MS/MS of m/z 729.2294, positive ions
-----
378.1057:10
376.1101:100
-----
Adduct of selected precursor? [2M+Na]+
Determine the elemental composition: C19H19N3O2S
Unsaturation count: 12
Instrument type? Bruker timsTOF Pro 2
Collision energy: 40 eV
CCS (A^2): 250.2
